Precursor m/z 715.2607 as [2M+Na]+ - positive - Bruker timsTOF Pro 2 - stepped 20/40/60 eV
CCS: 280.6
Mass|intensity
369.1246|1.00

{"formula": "C18H22N2O3S", "fragments": "369.1246 C18H22N2NaO3S+"}
